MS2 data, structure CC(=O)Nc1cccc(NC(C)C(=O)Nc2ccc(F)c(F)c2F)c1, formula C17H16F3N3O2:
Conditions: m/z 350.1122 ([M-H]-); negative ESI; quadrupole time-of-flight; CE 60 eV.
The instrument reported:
```
[146.022,100] C6H3F3N-
[154.011,50]
[106.009,36] C6HFN-
[86.003,16] C6N-
[133.077,13] C8H9N2-
[133.041,11] C7H5N2O-
[187.087,9] C11H11N2O-
[113.998,7]
[134.004,6] C7HFNO-
[144.026,5]
[145.074,5] C9H9N2-
[173.073,5]
[143.061,3] C9H7N2-
[171.056,3] C10H7N2O-
[169.078,3]
[130.053,3] C8H6N2-
```
Ion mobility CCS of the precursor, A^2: 185.9
